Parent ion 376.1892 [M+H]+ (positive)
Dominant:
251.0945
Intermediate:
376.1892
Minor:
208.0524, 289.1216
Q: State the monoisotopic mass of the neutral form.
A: 375.1826
Q: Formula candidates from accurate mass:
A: C19H26ClN5O (-1.8 ppm), C12H22F5N7O (+3.5 ppm), C16H27ClFN5O2 (-4.8 ppm); 35 CHNOPSFCl formulas within 5 ppm
Q: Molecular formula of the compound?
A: C19H26ClN5O
Q: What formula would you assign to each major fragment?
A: 251.0945 C13H16ClN2O+
Q: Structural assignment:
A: CC(C)Cn1ncnc1CN1CC(CC(=O)N(C)C)c2cc(Cl)ccc21
Q: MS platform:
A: Orbitrap ID-X
Q: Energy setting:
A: 20% (normalized)
